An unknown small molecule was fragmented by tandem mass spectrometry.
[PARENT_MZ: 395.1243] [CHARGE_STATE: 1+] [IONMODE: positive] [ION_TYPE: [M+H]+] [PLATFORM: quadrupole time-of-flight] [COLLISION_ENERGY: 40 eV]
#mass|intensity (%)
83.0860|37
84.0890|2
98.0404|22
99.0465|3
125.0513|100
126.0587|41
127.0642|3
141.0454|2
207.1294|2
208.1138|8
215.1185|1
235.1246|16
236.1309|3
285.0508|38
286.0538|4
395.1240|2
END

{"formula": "C19H20F2N2O3S", "smiles": "O=C(Nc1cc(NS(=O)(=O)c2cccc(F)c2)ccc1F)C1CCCCC1"}
